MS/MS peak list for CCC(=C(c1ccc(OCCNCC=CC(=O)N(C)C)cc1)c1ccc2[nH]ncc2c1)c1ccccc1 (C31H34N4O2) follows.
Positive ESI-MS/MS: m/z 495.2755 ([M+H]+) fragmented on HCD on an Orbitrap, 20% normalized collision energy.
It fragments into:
large: 247.1230	112.0753	110.0597 | medium: 495.2765	450.2188	223.1124	155.1176	46.0649
